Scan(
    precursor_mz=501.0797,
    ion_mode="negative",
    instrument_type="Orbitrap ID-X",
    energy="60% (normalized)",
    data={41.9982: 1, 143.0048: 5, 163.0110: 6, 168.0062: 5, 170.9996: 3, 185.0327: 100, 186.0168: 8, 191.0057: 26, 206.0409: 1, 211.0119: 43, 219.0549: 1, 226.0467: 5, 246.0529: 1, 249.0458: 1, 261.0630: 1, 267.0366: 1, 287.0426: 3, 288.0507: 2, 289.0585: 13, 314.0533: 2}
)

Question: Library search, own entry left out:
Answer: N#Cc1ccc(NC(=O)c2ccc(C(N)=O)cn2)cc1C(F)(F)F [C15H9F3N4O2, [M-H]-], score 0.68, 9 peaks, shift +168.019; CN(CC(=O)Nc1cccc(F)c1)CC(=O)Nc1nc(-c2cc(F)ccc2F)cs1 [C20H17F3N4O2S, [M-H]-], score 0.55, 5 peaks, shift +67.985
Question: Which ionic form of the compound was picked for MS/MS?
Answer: [M-H]-
Question: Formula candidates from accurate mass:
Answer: C24H12F6N4O2 (+1.1 ppm), C16H25ClF5N2O4PS (-2.3 ppm), C27H17F2N2O4P (-4.8 ppm); 281 CHNOPSFCl formulas within 5 ppm
Question: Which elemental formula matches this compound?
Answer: C24H12F6N4O2
Question: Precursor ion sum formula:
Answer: C24H11F6N4O2-
Question: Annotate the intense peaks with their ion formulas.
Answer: 211.0119 C9H2F3N2O-, 191.0057 C9HF2N2O-, 186.0168 C8H3F3NO-, 185.0327 C8H4F3N2-, 163.0110 C8HF2N2-
Question: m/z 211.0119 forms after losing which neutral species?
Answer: C15H9F3N2O
Question: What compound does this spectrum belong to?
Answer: DJ-V-159
Question: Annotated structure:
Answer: N#Cc1ccc(NC(=O)c2cccc(C(=O)Nc3ccc(C#N)c(C(F)(F)F)c3)c2)cc1C(F)(F)F
